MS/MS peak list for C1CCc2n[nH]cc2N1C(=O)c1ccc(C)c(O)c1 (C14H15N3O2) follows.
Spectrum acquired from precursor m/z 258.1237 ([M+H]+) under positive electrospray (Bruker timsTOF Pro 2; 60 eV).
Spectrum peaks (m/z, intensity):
• 77.039 (100)
• 79.054 (27)
• 107.050 (20)
• 135.045 (8)
